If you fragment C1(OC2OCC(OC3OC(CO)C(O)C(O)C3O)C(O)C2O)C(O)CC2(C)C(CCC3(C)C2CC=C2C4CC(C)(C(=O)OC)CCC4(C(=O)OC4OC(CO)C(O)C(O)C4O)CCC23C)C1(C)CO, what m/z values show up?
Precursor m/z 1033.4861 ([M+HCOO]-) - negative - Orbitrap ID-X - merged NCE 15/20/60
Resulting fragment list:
59.0133 36 C2H3O2-
71.0132 100 C3H3O2-
73.0290 23 C3H5O2-
85.0289 42 C4H5O2-
89.0238 31 C3H5O3-
101.0237 62 C4H5O3-
113.0236 40 C5H5O3-
161.0443 21 C6H9O5-
481.2987 26
483.3089 30
511.3076 23
531.3332 35
825.4290 47
